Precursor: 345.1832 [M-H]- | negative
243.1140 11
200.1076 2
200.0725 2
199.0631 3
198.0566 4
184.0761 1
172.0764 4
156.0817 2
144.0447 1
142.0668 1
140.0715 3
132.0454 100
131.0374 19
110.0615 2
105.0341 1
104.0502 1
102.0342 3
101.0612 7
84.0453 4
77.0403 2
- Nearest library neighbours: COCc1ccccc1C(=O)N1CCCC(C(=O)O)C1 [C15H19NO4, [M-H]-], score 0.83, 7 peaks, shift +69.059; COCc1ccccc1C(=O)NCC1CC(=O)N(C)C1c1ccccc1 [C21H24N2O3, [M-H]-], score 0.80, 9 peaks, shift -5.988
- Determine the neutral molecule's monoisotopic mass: 346.1893
- Deduce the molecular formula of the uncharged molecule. C19H26N2O4
- Assign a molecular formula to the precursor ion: C19H25N2O4-
- Assign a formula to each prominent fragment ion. 243.1140 C14H15N2O2-; 132.0454 C8H6NO-; 131.0374 C8H5NO-
- Total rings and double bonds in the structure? 8
- Resolved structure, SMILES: CC1NC(=O)CCC1NC(=O)c1ccccc1COC1CCOCC1
- Instrument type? Bruker timsTOF Pro 2
- Which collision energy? 40 eV
- CCS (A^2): 187.0
